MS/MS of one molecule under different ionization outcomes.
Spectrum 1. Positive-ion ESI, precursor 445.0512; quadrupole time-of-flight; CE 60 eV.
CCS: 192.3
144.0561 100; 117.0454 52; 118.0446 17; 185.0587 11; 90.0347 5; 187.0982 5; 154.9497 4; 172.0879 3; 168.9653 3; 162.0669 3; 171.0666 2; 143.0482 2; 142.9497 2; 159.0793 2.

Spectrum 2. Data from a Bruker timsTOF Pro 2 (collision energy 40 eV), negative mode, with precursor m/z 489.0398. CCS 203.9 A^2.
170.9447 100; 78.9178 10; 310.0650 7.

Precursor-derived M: 444.0439 from 445.0512 as [M+H]+; 444.0416 from 489.0398 as [M+HCOO]-.
1. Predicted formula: C19H17BrN4O4
2. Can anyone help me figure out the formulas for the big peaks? from the [M+HCOO]- precursor, 170.9447 C6H4BrO-, 78.9178 Br-
3. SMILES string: COC(=O)C(CNC(=O)c1cccc(-n2cccn2)n1)Oc1ccc(Br)cc1
